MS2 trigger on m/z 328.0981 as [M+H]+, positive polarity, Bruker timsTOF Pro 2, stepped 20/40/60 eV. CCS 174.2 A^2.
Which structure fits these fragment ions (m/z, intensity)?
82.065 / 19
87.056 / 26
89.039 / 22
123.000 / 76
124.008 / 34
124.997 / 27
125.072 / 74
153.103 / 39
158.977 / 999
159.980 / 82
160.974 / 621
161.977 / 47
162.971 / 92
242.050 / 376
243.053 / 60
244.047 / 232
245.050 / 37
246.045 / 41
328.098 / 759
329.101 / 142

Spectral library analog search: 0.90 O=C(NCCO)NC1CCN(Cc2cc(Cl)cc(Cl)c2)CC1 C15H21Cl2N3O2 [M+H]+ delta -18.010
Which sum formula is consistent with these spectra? C15H19Cl2N3O
Enter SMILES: O=C1NCCN1C1CCN(Cc2cc(Cl)cc(Cl)c2)CC1
